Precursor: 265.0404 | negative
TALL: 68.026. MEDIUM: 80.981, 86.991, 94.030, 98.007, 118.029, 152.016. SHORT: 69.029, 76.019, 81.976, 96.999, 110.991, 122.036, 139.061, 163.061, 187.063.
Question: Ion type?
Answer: [M-H]-
Question: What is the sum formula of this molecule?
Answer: C10H10N4O3S
Question: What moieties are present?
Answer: carboxylic acid, amide, thiophene
Question: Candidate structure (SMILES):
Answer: O=C(CCn1cncn1)Nc1cc(C(=O)O)cs1
Question: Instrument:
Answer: Bruker timsTOF Pro 2
Question: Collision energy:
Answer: 40 eV
Question: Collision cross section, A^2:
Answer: 156.9
